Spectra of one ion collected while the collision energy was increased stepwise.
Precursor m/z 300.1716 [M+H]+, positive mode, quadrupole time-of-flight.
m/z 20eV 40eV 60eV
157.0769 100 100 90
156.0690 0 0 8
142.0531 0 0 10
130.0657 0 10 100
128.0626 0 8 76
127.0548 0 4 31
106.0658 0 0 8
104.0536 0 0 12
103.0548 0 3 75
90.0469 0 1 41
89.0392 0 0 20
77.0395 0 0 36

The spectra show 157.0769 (C10H9N2+) as the strongest signal at low energy, with 130.0657 (C9H8N+) taking its place at high energy.
Question: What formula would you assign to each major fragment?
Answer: 157.0769 C10H9N2+, 142.0531 C9H6N2+, 130.0657 C9H8N+, 103.0548 C8H7+, 90.0469 C7H6+, 89.0392 C7H5+, 77.0395 C6H5+
Question: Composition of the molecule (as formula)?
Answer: C17H21N3O2
Question: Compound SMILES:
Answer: c1cnn(-c2ccc(CN3CCOCC34CCOC4)cc2)c1
